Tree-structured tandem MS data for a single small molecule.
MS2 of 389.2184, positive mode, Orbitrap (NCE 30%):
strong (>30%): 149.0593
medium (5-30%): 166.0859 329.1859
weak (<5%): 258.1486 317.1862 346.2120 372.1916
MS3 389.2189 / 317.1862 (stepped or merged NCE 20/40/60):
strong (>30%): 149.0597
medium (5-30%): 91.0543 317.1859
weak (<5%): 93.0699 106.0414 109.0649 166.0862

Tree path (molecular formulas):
C20H29N4O4+, minus C2H4N2O gives C18H25N2O3+
Question: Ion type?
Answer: [M+H]+
Question: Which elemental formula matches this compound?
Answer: C20H28N4O4
Question: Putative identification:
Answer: 3-(carbamoylamino)-N-[1-(2-methoxy-4-methylbenzoyl)-octahydrocyclopenta[b]pyrrol-3a-yl]propanamide
Question: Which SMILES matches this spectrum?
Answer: COc1cc(C)ccc1C(=O)N1CCC2(NC(=O)CCNC(N)=O)CCCC12
